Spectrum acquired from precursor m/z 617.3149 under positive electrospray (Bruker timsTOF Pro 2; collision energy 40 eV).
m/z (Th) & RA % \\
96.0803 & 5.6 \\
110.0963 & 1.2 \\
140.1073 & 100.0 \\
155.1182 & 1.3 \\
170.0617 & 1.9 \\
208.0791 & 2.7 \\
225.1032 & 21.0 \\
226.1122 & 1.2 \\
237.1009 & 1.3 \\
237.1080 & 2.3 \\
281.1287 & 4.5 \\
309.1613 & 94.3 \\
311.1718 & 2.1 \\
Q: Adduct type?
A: [2M+H]+
Q: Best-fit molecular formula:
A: C16H21FN2O3
Q: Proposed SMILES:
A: O=C(COc1ccccc1F)N1CC(NC2CCOCC2)C1
Q: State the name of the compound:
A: 2-(2-fluorophenoxy)-1-{3-[(oxan-4-yl)amino]azetidin-1-yl}ethan-1-one
